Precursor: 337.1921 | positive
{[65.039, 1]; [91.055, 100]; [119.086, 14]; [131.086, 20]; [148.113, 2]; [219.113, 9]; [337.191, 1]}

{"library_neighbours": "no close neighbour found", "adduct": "[M+H]+", "candidate_formulas": "C20H29ClO2 (-2.3 ppm), C21H24N2O2 (+3.1 ppm), C11H22F2N8O2 (+4.3 ppm), C10H24N8O5 (-6.4 ppm), C14H21FN8O (+7.7 ppm); 30 CHNOPSFCl formulas within 10 ppm", "formula": "C21H24N2O2", "fragments": "219.113 C12H15N2O2+; 131.086 C10H11+; 119.086 C9H11+; 91.055 C7H7+", "diagnostic_ions": "91.055 = benzyl/tropylium", "smiles": "CCC(NC(=O)C(=O)N(Cc1ccccc1)C1CC1)c1ccccc1", "instrument": "Bruker timsTOF Pro 2", "collision_energy": "20/40/60 eV combined", "ccs": "183.8"}
